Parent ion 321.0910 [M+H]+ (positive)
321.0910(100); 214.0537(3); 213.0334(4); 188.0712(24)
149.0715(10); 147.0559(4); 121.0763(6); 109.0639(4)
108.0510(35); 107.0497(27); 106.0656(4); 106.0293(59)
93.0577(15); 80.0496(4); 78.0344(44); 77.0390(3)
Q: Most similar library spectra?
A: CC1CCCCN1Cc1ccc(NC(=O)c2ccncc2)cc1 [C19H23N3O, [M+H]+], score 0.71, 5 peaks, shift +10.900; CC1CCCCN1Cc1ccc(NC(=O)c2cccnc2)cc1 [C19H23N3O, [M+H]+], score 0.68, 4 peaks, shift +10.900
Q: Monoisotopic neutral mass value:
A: 320.0831
Q: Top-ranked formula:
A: C15H16N2O4S
Q: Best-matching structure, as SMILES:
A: Cc1ccc(C2CS(=O)(=O)CCN2C(=O)c2cccnc2)o1
Q: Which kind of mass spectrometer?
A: Bruker timsTOF Pro 2
Q: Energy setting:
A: stepped 20/40/60 eV
Q: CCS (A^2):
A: 174.9
